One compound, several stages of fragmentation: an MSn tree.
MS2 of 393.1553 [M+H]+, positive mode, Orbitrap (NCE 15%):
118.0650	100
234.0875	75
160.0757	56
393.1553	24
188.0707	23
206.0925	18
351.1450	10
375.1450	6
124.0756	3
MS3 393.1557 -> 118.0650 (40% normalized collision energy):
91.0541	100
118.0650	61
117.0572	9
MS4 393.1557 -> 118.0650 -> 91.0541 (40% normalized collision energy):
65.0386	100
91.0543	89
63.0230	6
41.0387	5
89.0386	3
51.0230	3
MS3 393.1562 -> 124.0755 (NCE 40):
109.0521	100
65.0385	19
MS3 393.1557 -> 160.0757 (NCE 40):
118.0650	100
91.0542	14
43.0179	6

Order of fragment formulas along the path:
C21H21N4O4+ -(C13H13N3O4)-> C8H8N+ -(CHN)-> C7H7+
C21H21N4O4+ -(C14H11N3O3)-> C7H10NO+
C21H21N4O4+ -(C11H11N3O3)-> C10H10NO+
Give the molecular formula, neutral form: C21H20N4O4. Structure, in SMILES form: COc1ccccc1NC(=O)Cc1noc(C2Cc3ccccc3N2C(C)=O)n1.
